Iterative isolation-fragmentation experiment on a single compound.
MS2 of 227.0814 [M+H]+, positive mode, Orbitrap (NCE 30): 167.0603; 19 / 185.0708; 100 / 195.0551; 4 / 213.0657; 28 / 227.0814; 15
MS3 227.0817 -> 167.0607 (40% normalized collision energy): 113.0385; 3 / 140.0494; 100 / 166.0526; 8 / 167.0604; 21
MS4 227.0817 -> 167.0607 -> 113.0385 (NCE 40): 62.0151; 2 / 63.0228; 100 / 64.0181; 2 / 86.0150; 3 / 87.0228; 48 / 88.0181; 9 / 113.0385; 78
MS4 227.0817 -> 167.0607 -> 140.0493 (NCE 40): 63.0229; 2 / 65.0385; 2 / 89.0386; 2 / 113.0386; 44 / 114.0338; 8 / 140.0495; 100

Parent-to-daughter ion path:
C13H11N2O2+ -(C2H4O2)-> C11H7N2+ -(C2H2N2)-> C9H5+
C13H11N2O2+ -(C2H4O2)-> C11H7N2+ -(CHN)-> C10H6N+
{"formula": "C13H10N2O2", "class": "Alkaloids and derivatives / Harmala alkaloids", "name": "Methyl 9H-pyrido(3,4-b)indole-1-carboxylate", "smiles": "COC(=O)c1nccc2c1[nH]c1ccccc12"}
